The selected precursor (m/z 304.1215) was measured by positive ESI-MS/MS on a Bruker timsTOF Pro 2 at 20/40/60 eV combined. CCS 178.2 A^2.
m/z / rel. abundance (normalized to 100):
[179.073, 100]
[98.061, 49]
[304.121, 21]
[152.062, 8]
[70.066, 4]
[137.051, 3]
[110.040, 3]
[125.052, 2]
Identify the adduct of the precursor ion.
[M+H]+
Neutral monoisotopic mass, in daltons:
303.1132
Give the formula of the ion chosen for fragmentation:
C14H15FN5O2+
Which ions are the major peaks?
179.073 C8H8FN4+, 98.061 C5H8NO+, 70.066 C4H8N+
What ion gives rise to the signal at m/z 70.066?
C4H8N+
What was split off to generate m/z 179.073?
C6H7NO2
Which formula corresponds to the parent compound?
C14H14FN5O2
Rings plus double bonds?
10
Which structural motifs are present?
amide, lactam, benzene ring, aryl fluoride
Tentative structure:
O=C1CCCC(C(=O)Nc2ccc(-c3nc[nH]n3)cc2F)N1
